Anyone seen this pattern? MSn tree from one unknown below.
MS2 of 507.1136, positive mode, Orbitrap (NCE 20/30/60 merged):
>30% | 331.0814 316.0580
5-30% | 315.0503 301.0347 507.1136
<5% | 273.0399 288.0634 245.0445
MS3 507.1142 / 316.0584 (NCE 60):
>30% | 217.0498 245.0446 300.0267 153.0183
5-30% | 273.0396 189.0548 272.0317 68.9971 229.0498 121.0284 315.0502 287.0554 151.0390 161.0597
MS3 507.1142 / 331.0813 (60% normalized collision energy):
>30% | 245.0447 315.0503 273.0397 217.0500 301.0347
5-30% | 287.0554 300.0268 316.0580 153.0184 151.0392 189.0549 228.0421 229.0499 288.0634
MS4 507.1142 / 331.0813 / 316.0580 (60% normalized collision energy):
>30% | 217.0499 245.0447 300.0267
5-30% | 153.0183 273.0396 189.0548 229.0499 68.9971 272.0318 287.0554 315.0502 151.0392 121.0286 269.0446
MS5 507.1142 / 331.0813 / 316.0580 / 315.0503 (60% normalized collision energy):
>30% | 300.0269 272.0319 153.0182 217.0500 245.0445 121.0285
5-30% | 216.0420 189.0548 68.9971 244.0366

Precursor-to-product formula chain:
C23H23O13+, minus C7H11O6 gives C16H12O7+
C23H23O13+, minus C6H8O6 gives C17H15O7+, minus CH3 gives C16H12O7+, minus H gives C16H11O7+
adduct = [M+H]+
formula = C23H22O13
smiles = COc1cc(-c2oc3cc(OC4OC(C(=O)O)C(O)C(O)C4O)cc(O)c3c(=O)c2OC)ccc1O
